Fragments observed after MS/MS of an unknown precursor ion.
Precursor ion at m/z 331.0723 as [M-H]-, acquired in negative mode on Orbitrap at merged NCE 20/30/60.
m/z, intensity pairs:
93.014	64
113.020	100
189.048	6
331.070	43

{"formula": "C17H14F2N2OS", "name": "N-(3-cyano-5-methyl-4,5,6,7-tetrahydro-1-benzothiophen-2-yl)-2,6-difluorobenzamide", "smiles": "C1Cc2sc(NC(=O)c3c(F)cccc3F)c(C#N)c2CC1C"}
